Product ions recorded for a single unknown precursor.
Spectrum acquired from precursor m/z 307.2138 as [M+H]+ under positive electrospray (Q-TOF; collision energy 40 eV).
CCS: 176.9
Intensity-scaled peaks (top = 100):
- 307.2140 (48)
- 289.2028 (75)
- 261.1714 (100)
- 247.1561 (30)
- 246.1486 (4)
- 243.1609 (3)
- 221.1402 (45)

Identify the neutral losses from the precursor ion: H2O (water) to 289.2028. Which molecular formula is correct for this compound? C16H26N4O2. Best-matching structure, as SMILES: CC1CCN(c2cc(N3CCC(C)C(O)C3)ncn2)CC1O.
